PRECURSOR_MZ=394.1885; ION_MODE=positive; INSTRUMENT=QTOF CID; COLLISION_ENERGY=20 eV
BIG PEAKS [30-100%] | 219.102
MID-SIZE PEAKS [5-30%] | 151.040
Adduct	[M+H]+
Formula	C21H23N5O3
Name	3-(cyclopentyloxy)-4-methoxy-N-[1-(6-methylpyridazin-3-yl)-1H-pyrazol-5-yl]benzamide
Smiles	COc1ccc(C(=O)Nc2ccnn2-c2ccc(C)nn2)cc1OC1CCCC1
